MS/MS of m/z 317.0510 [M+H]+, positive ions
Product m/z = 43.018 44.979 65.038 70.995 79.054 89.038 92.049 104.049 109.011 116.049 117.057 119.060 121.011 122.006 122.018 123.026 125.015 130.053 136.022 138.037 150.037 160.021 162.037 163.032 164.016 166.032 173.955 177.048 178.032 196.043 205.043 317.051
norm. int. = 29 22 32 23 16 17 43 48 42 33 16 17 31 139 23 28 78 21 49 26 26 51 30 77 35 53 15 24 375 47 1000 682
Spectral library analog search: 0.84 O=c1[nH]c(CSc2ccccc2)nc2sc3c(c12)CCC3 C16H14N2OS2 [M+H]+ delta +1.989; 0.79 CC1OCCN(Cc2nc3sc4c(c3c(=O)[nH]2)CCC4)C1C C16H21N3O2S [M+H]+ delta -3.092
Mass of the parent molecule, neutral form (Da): 316.0437
Candidate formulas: C16H13ClN2OS (0.0 ppm), C9H12F3N2O5P (+0.4 ppm), C14H9FN4O2S (+2.2 ppm), C19H6F2N2O (-3.5 ppm); 36 CHNOPSFCl formulas within 5 ppm
Which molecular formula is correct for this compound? C16H13ClN2OS
SMILES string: [nH]1c(Cc2ccc(Cl)cc2)nc2sc3c(c2c1=O)CCC3
Which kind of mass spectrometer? Orbitrap ID-X, MSn scans merged into one pseudo-MS2
Energy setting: merged NCE 20/40/45/60
